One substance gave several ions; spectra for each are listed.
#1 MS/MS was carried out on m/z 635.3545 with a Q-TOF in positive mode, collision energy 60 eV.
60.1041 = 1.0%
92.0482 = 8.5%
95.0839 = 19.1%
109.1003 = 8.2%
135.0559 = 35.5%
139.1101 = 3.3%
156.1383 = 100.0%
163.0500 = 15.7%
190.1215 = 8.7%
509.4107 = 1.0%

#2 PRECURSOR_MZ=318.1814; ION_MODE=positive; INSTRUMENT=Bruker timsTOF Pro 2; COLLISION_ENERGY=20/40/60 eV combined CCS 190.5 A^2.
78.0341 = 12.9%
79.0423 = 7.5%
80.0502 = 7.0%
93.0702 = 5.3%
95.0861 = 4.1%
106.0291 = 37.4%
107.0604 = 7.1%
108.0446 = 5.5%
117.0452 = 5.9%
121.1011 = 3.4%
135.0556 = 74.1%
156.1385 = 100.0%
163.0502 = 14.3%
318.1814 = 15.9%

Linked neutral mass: 317.1736 from 635.3545 as [2M+H]+; 317.1741 from 318.1814 as [M+H]+
Formula: C17H23N3O3
Fragments: from the [2M+H]+ precursor, 163.0500 C8H7N2O2+, 156.1383 C9H18NO+, 135.0559 C7H7N2O+, 95.0839 C7H11+, 92.0482 C6H6N+
Smiles: C1CCC(C2CCOCC2)N1C(=O)CNC(=O)c1cccnc1
